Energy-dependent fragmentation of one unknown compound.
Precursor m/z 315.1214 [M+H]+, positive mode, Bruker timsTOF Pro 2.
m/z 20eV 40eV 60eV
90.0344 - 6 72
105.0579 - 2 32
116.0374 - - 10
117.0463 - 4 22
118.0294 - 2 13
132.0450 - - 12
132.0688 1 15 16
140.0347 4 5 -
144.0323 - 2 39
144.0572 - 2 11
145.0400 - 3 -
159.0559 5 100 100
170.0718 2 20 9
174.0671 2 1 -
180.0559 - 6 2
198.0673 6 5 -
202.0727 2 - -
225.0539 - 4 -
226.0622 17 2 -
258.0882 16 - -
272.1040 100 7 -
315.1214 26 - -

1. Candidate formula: C14H14N6O3
2. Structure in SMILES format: c1(C(=O)Nc2cccc(-c3nnnn3C)c2)cc(COC)on1
